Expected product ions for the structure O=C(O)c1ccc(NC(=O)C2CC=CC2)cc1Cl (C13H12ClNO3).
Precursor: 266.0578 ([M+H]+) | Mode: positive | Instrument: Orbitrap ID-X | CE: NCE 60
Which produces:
142.0052:52 137.0117:13 98.9992:48 93.0568:14 67.0539:100 65.0382:14
